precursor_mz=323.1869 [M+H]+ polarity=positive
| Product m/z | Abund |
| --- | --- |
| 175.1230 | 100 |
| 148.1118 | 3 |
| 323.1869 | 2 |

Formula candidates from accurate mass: C19H22N4O (+0.8 ppm), C16H31FOS2 (-1.3 ppm), C11H23F5N4O (+1.3 ppm), C18H26O5 (+5.0 ppm); 14 CHNOPSFCl formulas within 5 ppm. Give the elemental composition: C19H22N4O. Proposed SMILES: CCN(CC)c1ccc(C=Nn2c(C)cc(C)c(C#N)c2=O)cc1. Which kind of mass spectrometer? Orbitrap ID-X. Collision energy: NCE 20%.
